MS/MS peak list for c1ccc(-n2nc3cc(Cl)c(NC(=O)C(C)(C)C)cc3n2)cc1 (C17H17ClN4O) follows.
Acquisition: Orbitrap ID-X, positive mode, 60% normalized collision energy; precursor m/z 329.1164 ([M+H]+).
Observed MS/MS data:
57.070 | 1000 / 121.064 | 131 / 154.064 | 55 / 191.026 | 65 / 210.089 | 99 / 245.058 | 60
